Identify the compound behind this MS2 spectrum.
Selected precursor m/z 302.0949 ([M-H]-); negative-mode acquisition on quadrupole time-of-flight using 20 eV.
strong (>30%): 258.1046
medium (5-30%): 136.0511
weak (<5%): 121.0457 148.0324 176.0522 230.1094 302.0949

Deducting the [M-H]- adduct from the precursor gives 302.0949 + 1.0073 = 303.1022 Da.
Within 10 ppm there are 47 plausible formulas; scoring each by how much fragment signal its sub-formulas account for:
C15H14FN3O3 +0.8 ppm, 100%
C12H15F2N3O4 -2.9 ppm, 98%
C11H18F4NO2P +3.5 ppm, 94%
C9H15FN7O2P +4.3 ppm, 98%
The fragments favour C15H14FN3O3 (+0.8 ppm; RDBE 10).
Reading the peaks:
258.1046 C14H13FN3O-, loss of carbon dioxide (CO2)
176.0522 C10H7FNO-, loss of C5H6N2O2
136.0511 C6H6N3O-, loss of C9H7FO2
Explained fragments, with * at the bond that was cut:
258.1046 *c1cc(F)ccc1CC(*)C(=O)Nc1c(C)n[nH]c1C
136.0511 *C(=O)Nc1c(C)n[nH]c1C
Record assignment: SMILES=c1cc2c(cc1F)C(=O)OC(C(=O)Nc1c(C)n[nH]c1C)C2; formula=C15H14FN3O3
